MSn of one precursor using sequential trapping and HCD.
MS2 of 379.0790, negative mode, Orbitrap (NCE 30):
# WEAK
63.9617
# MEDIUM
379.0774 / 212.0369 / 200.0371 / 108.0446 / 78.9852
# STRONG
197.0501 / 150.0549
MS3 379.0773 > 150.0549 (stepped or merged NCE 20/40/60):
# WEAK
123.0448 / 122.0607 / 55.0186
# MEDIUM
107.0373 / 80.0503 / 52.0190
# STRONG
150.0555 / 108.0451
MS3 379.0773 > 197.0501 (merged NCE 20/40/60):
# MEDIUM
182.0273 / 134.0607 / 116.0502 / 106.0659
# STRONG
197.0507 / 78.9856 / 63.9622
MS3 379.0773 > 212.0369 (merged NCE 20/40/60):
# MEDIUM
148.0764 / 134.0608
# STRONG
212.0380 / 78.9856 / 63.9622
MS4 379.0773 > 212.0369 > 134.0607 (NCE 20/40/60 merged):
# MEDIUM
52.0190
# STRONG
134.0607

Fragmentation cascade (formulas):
C17H19N2O4S2- -(C8H8NO2S)-> C9H11NO2S-
Question: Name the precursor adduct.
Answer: [M-H]-
Question: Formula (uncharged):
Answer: C17H20N2O4S2
Question: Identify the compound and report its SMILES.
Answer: Cc1ccc(S(=O)(=O)N2CCc3ccccc32)c(C)c1NS(C)(=O)=O
